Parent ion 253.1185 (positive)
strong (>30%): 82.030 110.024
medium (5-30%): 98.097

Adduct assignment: [M+H]+. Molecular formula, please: C12H16N2O4. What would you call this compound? 3-methyl-1-(4-methyl-1,3-oxazole-5-carbonyl)piperidine-2-carboxylic acid. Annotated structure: C(=O)(O)C1C(C)CCCN1C(=O)c1ocnc1C. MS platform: Bruker timsTOF Pro 2. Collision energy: 40 eV.
